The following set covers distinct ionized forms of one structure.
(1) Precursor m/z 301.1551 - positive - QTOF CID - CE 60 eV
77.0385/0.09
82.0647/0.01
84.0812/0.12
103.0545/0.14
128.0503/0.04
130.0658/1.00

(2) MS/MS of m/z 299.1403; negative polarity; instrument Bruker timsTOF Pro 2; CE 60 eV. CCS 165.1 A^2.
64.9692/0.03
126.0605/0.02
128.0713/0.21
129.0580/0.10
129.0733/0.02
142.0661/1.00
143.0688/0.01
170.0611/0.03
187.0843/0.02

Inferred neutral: 300.1478 from 301.1551 as [M+H]+, 300.1476 from 299.1403 as [M-H]-
Proposed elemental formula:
C17H20N2O3
Can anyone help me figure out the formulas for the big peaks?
from the [M+H]+ precursor, 130.0658 C9H8N+; 128.0503 C9H6N+; 84.0812 C5H10N+; 77.0385 C6H5+
Best-matching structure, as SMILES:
CC1(C(=O)O)CCN(C(=O)CCc2ccc3[nH]ccc3c2)C1
